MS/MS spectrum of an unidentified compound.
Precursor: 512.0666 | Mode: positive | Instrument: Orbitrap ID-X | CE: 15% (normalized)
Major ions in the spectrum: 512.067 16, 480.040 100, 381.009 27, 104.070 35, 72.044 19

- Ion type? [M+H]+
- Give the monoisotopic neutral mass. 511.0592
- Annotated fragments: 480.040 C18H15ClF4N3O4S+, 104.070 C4H10NO2+, 72.044 C3H6NO+
- Neutral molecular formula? C19H18ClF4N3O5S
- Sum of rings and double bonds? 10
- What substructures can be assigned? ester, amide, methoxy, thioether, benzene ring, pyrimidine, trifluoromethyl
- Translate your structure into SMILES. Fc1cc(Cl)c(SC(C)C(=O)NCCC(=O)OC)cc1-n1c(=O)cc(C(F)(F)F)n(C)c1=O
- What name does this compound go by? Tiafenacil
